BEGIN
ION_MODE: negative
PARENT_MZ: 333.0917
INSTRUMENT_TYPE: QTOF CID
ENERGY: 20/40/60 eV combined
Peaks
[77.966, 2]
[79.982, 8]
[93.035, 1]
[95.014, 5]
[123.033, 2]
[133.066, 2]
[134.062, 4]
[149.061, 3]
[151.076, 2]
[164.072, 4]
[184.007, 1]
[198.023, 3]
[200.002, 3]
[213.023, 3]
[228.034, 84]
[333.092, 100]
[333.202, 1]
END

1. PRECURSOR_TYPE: [M-H]-
2. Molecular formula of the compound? C16H18N2O4S
3. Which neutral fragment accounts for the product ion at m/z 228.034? C7H7N
4. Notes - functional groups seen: sulfonamide; benzene ring; pyridine
5. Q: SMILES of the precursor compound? Cc1cnccc1CNS(=O)(=O)c1ccc2c(c1)OCCCO2
